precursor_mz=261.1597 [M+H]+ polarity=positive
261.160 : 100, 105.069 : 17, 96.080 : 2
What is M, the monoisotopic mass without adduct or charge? 260.1525. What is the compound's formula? C15H20N2O2. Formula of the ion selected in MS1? C15H21N2O2+. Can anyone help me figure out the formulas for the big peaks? 105.069 C8H9+. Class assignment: Organoheterocyclic compounds > Azaspirodecane derivatives. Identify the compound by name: fenspiride. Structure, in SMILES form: O=C1NCC2(CCN(CCc3ccccc3)CC2)O1. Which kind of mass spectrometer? Orbitrap ID-X. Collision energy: NCE 20%.
